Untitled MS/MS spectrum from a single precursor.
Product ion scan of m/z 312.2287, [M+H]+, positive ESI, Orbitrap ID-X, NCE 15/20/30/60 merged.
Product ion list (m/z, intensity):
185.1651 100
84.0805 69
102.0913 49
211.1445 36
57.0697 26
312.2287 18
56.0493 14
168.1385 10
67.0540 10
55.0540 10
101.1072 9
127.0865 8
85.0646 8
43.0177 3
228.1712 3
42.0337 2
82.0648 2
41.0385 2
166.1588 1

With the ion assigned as [M+H]+, the free molecule has mass 312.2287 - 1.0073 = 311.2214.
A 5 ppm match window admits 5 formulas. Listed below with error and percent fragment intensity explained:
C9H29N9OS -0.5 ppm, 64%
C16H29N3O3 +1.7 ppm, 100%
C13H30FN3O4 -2.0 ppm, 23%
C14H31F2N3S +2.4 ppm, 36%
Alternative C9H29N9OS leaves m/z 185.1651 unexplained; C16H29N3O3 annotates it as C10H21N2O+.
Record: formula C16H29N3O3; mass accuracy +1.7 ppm; RDBE 4; chosen by fragment support.
Proposed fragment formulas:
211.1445 C11H19N2O2+, loss of C5H11NO
185.1651 C10H21N2O+, loss of C6H9NO2
102.0913 C5H12NO+, loss of C11H18N2O2
84.0805 C5H10N+, loss of C11H20N2O3; tetrahydropyridinium (piperidine type)
57.0697 C4H9+, loss of C12H21N3O3; butyl cation
These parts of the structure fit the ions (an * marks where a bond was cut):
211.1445 *C(=O)NC1CCN(C(=O)CC(C)C)CC1
185.1651 *NC1CCN(C(=O)CC(C)C)CC1
102.0913 *NC1CCOCC1
84.0805 *C1CCN(*)CC1
Correct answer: CC(C)CC(=O)N1CCC(NC(=O)NC2CCOCC2)CC1 with formula C16H29N3O3
